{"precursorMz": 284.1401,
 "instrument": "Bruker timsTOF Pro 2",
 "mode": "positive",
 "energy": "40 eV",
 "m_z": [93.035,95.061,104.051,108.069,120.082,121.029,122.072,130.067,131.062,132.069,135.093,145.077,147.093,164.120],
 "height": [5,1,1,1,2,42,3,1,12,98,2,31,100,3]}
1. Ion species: [M+H]+
2. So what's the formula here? C16H17N3O2
3. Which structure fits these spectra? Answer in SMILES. c1(C(=O)NC(c2nccc(C)n2)C2CC2)ccccc1O
